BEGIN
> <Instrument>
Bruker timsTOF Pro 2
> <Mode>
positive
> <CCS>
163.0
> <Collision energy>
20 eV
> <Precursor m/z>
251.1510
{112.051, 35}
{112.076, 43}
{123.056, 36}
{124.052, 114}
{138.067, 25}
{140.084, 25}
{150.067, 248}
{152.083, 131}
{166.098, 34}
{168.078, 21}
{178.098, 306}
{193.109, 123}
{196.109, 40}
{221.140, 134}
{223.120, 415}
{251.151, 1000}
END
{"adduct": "[M+H]+", "formula": "C12H18N4O2", "smiles": "CCOc1cc(N2CC(NC3COC3)C2)ncn1"}
